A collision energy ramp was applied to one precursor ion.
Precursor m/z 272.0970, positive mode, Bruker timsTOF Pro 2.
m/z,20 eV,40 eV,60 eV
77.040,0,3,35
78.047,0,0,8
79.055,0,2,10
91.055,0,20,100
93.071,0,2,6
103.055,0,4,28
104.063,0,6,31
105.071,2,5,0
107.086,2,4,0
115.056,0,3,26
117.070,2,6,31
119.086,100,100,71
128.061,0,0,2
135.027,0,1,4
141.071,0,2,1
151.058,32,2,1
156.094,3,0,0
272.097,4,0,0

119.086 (C9H11+) rules the low-energy spectrum, and 91.055 (C7H7+) rules the high-energy one.
{"adduct": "[M+H]+", "formula": "C13H13N5S", "name": "6-{[(2,5-dimethylphenyl)methyl]sulfanyl}-[1,2,3,4]tetrazolo[1,5-b]pyridazine", "smiles": "Cc1ccc(C)c(CSc2ccc3nnnn3n2)c1"}
